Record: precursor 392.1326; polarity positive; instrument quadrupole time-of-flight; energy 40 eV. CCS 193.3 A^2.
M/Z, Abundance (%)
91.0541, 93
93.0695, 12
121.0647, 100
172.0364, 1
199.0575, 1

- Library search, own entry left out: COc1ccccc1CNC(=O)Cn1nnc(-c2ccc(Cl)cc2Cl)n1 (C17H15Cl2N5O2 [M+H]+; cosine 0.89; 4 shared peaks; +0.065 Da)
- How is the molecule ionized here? [M+H]+
- Monoisotopic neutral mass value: 391.1256
- Composition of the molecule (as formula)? C18H16F3N5O2
- Major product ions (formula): 121.0647 C8H9O+, 93.0695 C7H9+, 91.0541 C7H7+
- What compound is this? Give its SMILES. n1(CC(=O)NCc2ccccc2OC)nnc(-c2cccc(C(F)(F)F)c2)n1
